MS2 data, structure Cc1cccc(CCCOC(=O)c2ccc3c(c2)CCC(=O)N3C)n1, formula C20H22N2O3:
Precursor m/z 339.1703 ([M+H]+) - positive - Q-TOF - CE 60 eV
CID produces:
S (> 30 %): m/z 106.0653 [C7H8N+] 134.0970 [C9H12N+]
M (5–30 %): m/z 77.0385 [C6H5+] 79.0543 91.0544 [C7H7+] 92.0497 [C6H6N+] 115.0545 [C9H7+] 117.0577 [C8H7N+] 118.0652 [C8H8N+] 132.0812 [C9H10N+] 142.0655 [C10H8N+] 160.0763 [C10H10NO+] 188.0714 [C11H10NO2+]
W (≤ 5 %): m/z 65.0386 103.0542 [C8H7+] 105.0701 [C8H9+] 130.0655 [C9H8N+] 131.0733 [C9H9N+]
CCS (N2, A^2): 188.3
